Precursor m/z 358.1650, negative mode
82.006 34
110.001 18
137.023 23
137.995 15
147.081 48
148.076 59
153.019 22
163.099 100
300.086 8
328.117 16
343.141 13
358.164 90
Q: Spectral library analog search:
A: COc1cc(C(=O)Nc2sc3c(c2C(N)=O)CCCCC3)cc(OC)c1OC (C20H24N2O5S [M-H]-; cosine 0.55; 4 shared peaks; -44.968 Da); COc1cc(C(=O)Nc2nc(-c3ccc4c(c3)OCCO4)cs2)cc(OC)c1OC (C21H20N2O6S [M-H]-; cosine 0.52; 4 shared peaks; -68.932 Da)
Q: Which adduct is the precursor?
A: [M-H]-
Q: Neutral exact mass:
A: 359.1733
Q: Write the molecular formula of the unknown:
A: C20H25NO5
Q: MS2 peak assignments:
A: 343.141 C19H21NO5-; 328.117 C18H18NO5-; 163.099 C10H13NO-; 148.076 C9H10NO-; 147.081 C10H11O-
Q: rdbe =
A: 9
Q: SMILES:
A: COc1cc(C(=O)Nc2cc(C)c(O)cc2C(C)C)cc(OC)c1OC
Q: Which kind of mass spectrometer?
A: Orbitrap ID-X, MSn scans merged into one pseudo-MS2
Q: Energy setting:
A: merged NCE 20/40/45/60
